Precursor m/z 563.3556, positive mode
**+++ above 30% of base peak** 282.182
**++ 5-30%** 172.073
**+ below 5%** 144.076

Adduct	[2M+H]+
Formula	C14H23N3O3
Groups	amide; lactam; piperazine
Smiles	C1CC(C)CCCC1NC(=O)C(=O)N1CCNC(=O)C1
Instrument	Bruker timsTOF Pro 2
Collision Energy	20 eV
Ccs	231.1
